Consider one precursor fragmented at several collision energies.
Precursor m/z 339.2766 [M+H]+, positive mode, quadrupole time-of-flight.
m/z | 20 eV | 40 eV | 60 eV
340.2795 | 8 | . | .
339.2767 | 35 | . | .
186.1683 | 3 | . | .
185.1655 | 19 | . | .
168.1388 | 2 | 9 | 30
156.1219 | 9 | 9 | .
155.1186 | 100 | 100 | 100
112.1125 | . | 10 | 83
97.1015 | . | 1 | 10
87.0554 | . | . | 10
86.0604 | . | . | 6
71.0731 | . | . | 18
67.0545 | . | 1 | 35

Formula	C18H34N4O2
Smiles	CN(C)C1CCC(NC(=O)NCCNC(=O)CC2CCCCC2)C1
